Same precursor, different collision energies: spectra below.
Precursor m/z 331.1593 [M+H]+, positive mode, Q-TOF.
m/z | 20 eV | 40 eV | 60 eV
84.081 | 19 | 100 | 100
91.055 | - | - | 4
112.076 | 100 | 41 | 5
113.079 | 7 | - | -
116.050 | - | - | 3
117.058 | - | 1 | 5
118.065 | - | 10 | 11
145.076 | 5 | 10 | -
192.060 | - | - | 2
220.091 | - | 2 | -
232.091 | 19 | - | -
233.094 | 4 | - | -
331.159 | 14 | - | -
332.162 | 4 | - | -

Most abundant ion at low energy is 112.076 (C6H10NO+); at high energy it is 84.081 (C5H10N+).
{"formula": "C17H22N4OS", "smiles": "c1(-c2ccccc2C)nnc(SCN2CCCCC2=O)n1CC"}
